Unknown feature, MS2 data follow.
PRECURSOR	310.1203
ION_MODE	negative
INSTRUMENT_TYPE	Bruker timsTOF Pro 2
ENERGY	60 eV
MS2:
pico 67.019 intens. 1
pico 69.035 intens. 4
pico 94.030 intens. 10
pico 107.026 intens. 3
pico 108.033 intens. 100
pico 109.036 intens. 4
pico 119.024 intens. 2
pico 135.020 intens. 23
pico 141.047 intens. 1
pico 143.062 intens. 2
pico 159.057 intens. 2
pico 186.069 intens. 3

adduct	[M-H]-
formula	C17H17N3O3
smiles	C12OCCCC1C2C(=O)Nc1ccc(Oc2cccnc2)nc1
